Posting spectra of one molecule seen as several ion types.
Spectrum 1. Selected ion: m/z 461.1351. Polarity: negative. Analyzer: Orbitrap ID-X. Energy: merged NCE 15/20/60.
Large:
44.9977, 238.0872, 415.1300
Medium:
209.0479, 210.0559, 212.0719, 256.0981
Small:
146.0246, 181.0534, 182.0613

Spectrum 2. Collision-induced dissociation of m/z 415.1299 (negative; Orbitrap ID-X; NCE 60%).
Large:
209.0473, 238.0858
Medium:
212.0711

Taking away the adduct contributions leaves 416.1369 from 461.1351 as [M+HCOO]-, 416.1372 from 415.1299 as [M-H]-.
{"formula": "C24H20N2O5", "fragments": "from the [M-H]- precursor, 212.0711 C13H10NO2-", "smiles": "CCN1C(=O)c2ccccc2Oc2ccc(C(=O)NCc3ccc4c(c3)OCO4)cc21", "name": "N-(1,3-BENZODIOXOL-5-YLMETHYL)-10-ETHYL-11-OXO-10,11-DIHYDRODIBENZO[B,F][1,4]OXAZEPINE-8-CARBOXAMIDE"}
